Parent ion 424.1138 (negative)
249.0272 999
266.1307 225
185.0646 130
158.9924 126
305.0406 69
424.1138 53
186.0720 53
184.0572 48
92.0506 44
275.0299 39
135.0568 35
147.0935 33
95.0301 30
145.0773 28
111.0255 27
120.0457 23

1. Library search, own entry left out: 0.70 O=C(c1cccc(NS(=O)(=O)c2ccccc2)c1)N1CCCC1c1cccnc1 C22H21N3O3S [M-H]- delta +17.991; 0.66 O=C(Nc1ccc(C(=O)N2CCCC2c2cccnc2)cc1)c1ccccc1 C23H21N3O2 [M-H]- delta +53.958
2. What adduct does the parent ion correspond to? [M-H]-
3. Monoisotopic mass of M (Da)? 425.1209
4. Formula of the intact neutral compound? C22H20FN3O3S
5. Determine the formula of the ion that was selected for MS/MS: C22H19FN3O3S-
6. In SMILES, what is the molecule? O=C(c1ccc(NS(=O)(=O)c2ccc(F)cc2)cc1)N1CCCC1c1cccnc1
7. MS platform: Bruker timsTOF Pro 2
8. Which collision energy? 60 eV
9. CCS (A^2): 204.6
